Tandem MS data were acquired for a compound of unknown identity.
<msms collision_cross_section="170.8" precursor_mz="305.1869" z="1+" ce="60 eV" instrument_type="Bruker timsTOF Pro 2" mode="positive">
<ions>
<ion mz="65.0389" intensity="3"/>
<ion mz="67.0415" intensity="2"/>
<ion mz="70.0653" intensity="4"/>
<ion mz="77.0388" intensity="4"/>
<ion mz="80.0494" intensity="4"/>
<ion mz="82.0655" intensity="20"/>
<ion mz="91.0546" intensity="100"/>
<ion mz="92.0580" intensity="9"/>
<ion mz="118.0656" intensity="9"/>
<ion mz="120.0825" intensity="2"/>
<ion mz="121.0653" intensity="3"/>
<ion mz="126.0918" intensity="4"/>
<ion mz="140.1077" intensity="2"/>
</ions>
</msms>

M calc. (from [M+H]+): 305.1869 - 1.0073 = 304.1796 Da
Mass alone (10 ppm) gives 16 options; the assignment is C17H24N2O3, error +3.1 ppm, RDBE 7.
The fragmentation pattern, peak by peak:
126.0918 C7H12NO+, loss of C10H13NO2
118.0656 C8H8N+, loss of C9H17NO3
91.0546 C7H7+, loss of C10H18N2O3; benzyl/tropylium
82.0655 C5H8N+, loss of C12H17NO3
80.0494 C5H6N+, loss of C12H19NO3
77.0388 C6H5+, loss of C11H20N2O3; phenyl
70.0653 C4H8N+, loss of C13H17NO3
Fragments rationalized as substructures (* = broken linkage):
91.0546 *C(*)c1ccccc1
82.0655 *C1CCN(*)CC1
80.0494 *C1CCN(*)CC1
77.0388 *c1ccccc1
Verdict: CCC(=O)NC1CCN(C(=O)C(OC)c2ccccc2)CC1 (formula C17H24N2O3).
